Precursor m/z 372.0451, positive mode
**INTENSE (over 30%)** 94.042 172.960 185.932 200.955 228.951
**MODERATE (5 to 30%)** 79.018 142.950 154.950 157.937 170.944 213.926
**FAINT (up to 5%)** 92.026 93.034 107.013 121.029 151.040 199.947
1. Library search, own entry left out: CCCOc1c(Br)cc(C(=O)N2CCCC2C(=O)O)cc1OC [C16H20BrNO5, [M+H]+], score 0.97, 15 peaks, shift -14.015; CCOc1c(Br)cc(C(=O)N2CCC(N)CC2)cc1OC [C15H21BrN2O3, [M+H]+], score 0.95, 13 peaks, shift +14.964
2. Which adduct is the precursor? [M+H]+
3. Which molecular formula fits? C15H18BrNO5
4. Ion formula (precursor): C15H19BrNO5+
5. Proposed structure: CCOc1c(Br)cc(C(=O)N2CCC(C(=O)O)C2)cc1OC
6. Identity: 1-(3-bromo-4-ethoxy-5-methoxybenzoyl)pyrrolidine-3-carboxylic acid
7. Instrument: Bruker timsTOF Pro 2
8. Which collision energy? 60 eV
9. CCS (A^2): 179.0
